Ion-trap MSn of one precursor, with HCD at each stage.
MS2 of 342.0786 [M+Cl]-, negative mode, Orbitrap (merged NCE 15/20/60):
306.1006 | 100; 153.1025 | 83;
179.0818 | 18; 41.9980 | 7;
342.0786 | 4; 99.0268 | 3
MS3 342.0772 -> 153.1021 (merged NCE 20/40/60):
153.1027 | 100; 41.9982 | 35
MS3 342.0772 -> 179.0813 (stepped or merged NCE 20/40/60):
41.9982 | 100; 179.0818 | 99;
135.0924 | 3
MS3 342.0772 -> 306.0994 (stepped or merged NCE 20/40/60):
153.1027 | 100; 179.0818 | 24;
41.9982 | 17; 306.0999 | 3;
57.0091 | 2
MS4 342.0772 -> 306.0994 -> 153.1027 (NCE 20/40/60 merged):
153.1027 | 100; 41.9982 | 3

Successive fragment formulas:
C15H18Cl2N3O2- -(C7H5Cl2NO)-> C8H13N2O-
C15H18Cl2N3O2- -(C6H7Cl2N)-> C9H11N2O2-
C15H18Cl2N3O2- -(ClH)-> C15H17ClN3O2- -(C7H4ClNO)-> C8H13N2O-
Formula	C15H18ClN3O2
Smiles	O=C(NNC(=O)C1C2CCCCC21)Nc1ccc(Cl)cc1
Name	2-(bicyclo[4.1.0]hept-7-ylcarbonyl)-N-(4-chlorophenyl)hydrazinecarboxamide
